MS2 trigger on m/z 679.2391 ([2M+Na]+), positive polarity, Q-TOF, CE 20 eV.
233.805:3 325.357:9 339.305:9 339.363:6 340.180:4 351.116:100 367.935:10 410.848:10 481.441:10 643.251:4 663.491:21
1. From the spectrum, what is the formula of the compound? C18H20N2O2S
